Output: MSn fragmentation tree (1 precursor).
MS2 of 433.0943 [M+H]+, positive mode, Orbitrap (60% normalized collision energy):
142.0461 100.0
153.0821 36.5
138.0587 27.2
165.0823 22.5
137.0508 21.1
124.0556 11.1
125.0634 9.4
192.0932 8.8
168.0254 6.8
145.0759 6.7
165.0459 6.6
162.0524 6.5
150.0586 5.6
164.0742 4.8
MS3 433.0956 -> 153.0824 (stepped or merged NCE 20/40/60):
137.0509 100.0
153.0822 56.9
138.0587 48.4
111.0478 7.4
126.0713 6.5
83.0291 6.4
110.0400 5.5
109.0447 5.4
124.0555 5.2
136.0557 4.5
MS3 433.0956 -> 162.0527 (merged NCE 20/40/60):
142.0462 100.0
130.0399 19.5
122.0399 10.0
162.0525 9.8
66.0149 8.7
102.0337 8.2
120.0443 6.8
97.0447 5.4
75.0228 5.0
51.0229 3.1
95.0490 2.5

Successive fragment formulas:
C17H17F4N4O3S+ -(C9H7F3N2O3S)-> C8H10FN2+
C17H17F4N4O3S+ -(C10H10FN3O3S)-> C7H7F3N+
Formula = C17H16F4N4O3S
Smiles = c1cc2c(cc1F)N(CCNC(=O)Nc1ccccc1C(F)(F)F)S(=O)(=O)N2C
